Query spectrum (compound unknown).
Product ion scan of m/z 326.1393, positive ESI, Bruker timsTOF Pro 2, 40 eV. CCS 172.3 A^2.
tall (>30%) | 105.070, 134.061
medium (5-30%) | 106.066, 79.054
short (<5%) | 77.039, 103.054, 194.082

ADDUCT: [M+H]+
FORMULA: C19H19NO4
SMILES: COC(=O)C1CN(C(=O)Cc2ccc(C)cc2)c2ccccc2O1
